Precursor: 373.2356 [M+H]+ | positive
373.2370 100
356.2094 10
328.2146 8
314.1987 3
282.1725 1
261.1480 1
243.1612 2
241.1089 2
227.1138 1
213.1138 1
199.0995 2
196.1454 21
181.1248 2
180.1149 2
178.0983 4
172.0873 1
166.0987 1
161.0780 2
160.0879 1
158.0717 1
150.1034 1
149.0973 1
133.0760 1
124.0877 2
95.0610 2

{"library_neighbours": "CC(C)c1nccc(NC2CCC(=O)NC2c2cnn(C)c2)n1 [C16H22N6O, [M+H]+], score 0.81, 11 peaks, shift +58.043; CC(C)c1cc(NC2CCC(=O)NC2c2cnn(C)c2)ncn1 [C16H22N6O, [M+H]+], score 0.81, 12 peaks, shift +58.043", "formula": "C19H28N6O2", "fragments": "356.2094 C19H26N5O2+; 328.2146 C18H26N5O+; 314.1987 C17H24N5O+; 196.1454 C10H18N3O+; 178.0983 C9H12N3O+", "smiles": "COCc1cc(NC2CCC(=O)NC2c2cnn(C)c2)nc(C(C)(C)C)n1", "instrument": "Bruker timsTOF Pro 2", "collision_energy": "20/40/60 eV combined", "ccs": "197.4"}
